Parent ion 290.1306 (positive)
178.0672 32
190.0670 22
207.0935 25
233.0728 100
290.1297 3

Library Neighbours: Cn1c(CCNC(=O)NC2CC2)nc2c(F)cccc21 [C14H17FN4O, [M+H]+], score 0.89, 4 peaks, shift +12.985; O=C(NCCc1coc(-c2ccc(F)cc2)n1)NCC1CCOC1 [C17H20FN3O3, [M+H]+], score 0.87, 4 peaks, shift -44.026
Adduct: [M+H]+
Candidate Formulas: C10H19F4N3S (-0.9 ppm), C9H22Cl2FN5 (-1.1 ppm), C15H16FN3O2 (+2.3 ppm), C10H22F2NO4P (-7.4 ppm), C10H19N5O3S (+8.5 ppm); 25 CHNOPSFCl formulas within 10 ppm
Formula: C15H16FN3O2
Fragments: 233.0728 C12H10FN2O2+, 207.0935 C11H12FN2O+, 190.0670 C11H9FNO+, 178.0672 C10H9FNO+
Groups: urea; benzene ring; aryl fluoride
Smiles: C=CCNC(=O)NCCc1coc(-c2ccc(F)cc2)n1
Instrument: Bruker timsTOF Pro 2
Collision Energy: 20 eV
Ccs: 164.4
